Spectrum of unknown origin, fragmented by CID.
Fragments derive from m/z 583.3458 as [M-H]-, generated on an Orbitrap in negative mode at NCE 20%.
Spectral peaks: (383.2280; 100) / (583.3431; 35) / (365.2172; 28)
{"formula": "C27H48N6O8", "smiles": "O=C1CCC(=O)NCCCCCN(O)C(=O)CCC(=O)NCCCCCN(O)C(=O)CCC(=O)NCCCCCN1", "name": "dehydroxynocardamine", "reported_from": "Streptomyces lividans"}
